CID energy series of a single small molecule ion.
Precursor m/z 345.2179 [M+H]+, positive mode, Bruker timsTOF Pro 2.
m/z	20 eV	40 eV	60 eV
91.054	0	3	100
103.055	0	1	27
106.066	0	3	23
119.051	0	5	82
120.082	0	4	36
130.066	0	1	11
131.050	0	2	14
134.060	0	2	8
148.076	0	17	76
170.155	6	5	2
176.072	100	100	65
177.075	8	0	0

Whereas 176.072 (C10H10NO2+) is the most intense fragment under gentle conditions, 91.054 (C7H7+) prevails under harsh ones.
- Top-ranked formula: C20H28N2O3
- Which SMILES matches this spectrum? c12ccc(C(C)NC(=O)CC3CCC(C)(C)CC3)cc1NC(=O)CO2
